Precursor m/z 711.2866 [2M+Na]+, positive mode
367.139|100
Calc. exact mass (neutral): 344.1485
MolecularFormula: C17H20N4O4
Which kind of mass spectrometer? Bruker timsTOF Pro 2
Which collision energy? 20 eV
Collision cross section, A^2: 272.8
